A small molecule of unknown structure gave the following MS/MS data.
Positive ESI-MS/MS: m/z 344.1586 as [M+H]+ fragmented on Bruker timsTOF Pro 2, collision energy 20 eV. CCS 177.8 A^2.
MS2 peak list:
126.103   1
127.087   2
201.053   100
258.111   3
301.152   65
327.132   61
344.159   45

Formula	C16H20F3N3O2
Smiles	C(F)(F)(F)CCc1ccc(C(=O)N2CCCN(C(N)=O)CC2)cc1
